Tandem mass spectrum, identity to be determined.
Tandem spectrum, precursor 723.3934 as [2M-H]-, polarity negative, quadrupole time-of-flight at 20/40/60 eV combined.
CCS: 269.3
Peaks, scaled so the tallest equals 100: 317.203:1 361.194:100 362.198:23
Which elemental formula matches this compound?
C20H27FN2O3
Structure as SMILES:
O=C(O)C1CCC(NC(=O)C2CCCN(Cc3cccc(F)c3)C2)CC1
Compound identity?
4-{1-[(3-fluorophenyl)methyl]piperidine-3-amido}cyclohexane-1-carboxylic acid
